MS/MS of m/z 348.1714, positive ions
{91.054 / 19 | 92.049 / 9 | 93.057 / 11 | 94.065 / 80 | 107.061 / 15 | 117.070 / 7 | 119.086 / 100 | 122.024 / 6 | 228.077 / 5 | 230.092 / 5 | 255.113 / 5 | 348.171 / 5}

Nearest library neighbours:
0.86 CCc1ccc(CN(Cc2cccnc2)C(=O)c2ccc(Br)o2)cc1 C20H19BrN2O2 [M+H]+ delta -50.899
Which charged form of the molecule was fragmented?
[M+H]+
Neutral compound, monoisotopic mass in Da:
347.1634
Possible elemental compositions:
C21H21N3O2 (+2.2 ppm), C13H25F4N3OS (-3.8 ppm), C15H23F2N3O4 (-4.4 ppm), C10H21N9O5 (-7.0 ppm), C13H28F2NO5P (-9.2 ppm); 52 CHNOPSFCl formulas within 10 ppm
Formula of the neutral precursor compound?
C21H21N3O2
Proposed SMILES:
CCc1ccc(CN(Cc2cccnc2)C(=O)c2cc[nH]c(=O)c2)cc1
Instrument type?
Bruker timsTOF Pro 2
Collision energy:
40 eV
CCS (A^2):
188.8
